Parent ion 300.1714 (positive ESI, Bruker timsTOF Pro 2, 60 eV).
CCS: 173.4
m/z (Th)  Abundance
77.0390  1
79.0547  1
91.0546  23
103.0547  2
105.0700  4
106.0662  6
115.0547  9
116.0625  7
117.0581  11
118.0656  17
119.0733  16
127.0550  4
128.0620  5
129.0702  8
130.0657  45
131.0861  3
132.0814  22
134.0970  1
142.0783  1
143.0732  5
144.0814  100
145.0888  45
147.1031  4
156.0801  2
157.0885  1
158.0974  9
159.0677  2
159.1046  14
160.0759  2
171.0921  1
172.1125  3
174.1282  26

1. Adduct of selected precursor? [M+H]+
2. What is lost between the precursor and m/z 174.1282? C5H6N2O2
3. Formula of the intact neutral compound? C17H21N3O2
4. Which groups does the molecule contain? amide, aniline nitrogen, benzene ring
5. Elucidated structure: Cc1cc(NC(=O)C(C)Nc2cccc3c2CCCC3)no1
